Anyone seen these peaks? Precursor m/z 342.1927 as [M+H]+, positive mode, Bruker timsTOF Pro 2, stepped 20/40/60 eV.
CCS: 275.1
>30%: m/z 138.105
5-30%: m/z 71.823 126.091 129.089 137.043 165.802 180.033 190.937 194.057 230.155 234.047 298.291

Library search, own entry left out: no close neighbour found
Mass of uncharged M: 341.1852
Neutral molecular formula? C18H23N5O2
Precursor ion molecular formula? C18H24N5O2+
SMILES: COc1ccc(C(NC(=O)Nc2ccncc2N(C)C)C2CC2)cn1
